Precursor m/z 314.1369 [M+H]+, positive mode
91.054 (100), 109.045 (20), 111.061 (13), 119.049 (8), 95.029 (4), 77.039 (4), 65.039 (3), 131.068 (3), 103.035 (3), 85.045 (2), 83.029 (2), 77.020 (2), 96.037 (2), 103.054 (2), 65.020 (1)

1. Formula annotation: C16H18F3NO2
2. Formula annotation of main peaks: 119.049 C8H7O+; 111.061 C7H8F+; 109.045 C7H6F+; 91.054 C7H7+; 77.039 C6H5+
3. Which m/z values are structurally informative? 91.054 = benzyl/tropylium, 77.039 = phenyl
4. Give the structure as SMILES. O=C(NC1CCCCC1C(F)(F)F)C1Cc2ccccc2O1
5. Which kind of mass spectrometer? Bruker timsTOF Pro 2
6. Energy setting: 60 eV
7. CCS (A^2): 166.1
